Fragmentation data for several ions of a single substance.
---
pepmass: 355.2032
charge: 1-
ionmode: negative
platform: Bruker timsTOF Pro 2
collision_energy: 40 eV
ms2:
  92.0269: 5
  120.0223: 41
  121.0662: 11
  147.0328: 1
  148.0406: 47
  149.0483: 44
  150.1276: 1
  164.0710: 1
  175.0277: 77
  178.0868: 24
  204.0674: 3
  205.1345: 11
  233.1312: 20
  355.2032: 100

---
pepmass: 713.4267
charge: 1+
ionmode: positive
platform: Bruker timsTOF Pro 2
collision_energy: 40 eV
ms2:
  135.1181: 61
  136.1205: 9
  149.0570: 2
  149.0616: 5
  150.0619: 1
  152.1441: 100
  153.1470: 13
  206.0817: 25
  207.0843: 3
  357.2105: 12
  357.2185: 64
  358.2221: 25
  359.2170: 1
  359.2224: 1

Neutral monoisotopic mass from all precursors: 356.2105 from 355.2032 as [M-H]-; 356.2097 from 713.4267 as [2M+H]+.
formula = C21H28N2O3
fragments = from the [2M+H]+ precursor, 357.2185 C21H29N2O3+; 206.0817 C11H12NO3+; 152.1441 C10H18N+; 149.0616 C9H9O2+; 135.1181 C10H15+
smiles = CCOc1ccc(C(=O)NCC(=O)NC23CC4CC(CC(C4)C2)C3)cc1
